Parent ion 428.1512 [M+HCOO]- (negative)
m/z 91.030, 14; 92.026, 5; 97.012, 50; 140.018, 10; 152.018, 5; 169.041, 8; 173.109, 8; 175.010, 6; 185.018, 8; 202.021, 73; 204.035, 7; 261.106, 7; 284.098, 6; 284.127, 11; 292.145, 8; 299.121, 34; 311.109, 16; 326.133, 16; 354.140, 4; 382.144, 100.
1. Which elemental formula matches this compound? C18H21N7OS
2. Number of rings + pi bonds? 12
3. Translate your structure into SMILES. Cc1cscc1C(=O)NCC12CCCC1CN(c1ccc3nnnn3n1)C2
4. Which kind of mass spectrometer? Bruker timsTOF Pro 2
5. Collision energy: 40 eV
6. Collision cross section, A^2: 199.5
